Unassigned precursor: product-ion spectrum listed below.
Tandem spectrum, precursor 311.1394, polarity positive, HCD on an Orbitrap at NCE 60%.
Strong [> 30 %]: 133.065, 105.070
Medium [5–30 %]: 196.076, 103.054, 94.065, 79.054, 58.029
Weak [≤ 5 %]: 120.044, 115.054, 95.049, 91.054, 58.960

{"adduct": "[M+H]+", "neutral_mass": "310.1317", "precursor_ion": "C18H19N2O3+", "fragments": "133.065 C9H9O+; 105.070 C8H9+; 94.065 C6H8N+", "diagnostic_ions": "91.054 = benzyl/tropylium", "formula": "C18H18N2O3", "rdbe": "11", "groups": "amide; benzene ring", "smiles": "CNC(=O)c1cccc(NC(=O)C2CCOc3ccccc32)c1"}
